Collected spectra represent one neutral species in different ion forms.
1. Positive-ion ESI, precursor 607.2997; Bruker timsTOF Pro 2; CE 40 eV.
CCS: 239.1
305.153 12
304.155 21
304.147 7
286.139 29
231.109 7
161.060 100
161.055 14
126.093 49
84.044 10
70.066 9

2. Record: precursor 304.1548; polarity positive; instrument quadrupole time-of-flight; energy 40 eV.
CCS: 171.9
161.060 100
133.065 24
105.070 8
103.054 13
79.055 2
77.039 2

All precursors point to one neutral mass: 303.1462 from 607.2997 as [2M+H]+, 303.1475 from 304.1548 as [M+H]+.
{"formula": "C17H21NO4", "fragments": "from the [2M+H]+ precursor, 304.155 C17H22NO4+; 161.060 C10H9O2+; 84.044 C4H6NO+; 70.066 C4H8N+", "name": "3-[N-cyclopropyl-1-(3,4-dihydro-1H-2-benzopyran-6-yl)formamido]-2-methylpropanoic acid", "smiles": "CC(CN(C(=O)c1ccc2c(c1)CCOC2)C1CC1)C(=O)O"}
